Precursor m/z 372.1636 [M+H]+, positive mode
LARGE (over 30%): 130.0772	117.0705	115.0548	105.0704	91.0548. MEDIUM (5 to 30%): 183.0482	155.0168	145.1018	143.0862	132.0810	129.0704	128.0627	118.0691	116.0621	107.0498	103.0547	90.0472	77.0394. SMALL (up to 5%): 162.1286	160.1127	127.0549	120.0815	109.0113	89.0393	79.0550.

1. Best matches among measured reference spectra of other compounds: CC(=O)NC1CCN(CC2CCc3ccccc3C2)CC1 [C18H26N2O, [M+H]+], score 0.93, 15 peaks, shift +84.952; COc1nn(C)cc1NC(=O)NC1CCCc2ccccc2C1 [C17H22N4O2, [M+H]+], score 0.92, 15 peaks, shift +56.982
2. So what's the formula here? C21H25NO3S
3. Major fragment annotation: 183.0482 C9H11O2S+, 130.0772 C10H10+, 129.0704 C10H9+, 128.0627 C10H8+, 117.0705 C9H9+, 115.0548 C9H7+, 105.0704 C8H9+, 91.0548 C7H7+
4. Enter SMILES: CCC1Cc2ccccc2CN1C(=O)Cc1cccc(S(=O)(=O)CC)c1
5. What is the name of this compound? 2-[3-(ethanesulfonyl)phenyl]-1-(3-ethyl-1,2,3,4-tetrahydroisoquinolin-2-yl)ethan-1-one
6. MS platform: Bruker timsTOF Pro 2
7. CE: 60 eV
8. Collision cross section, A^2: 194.6
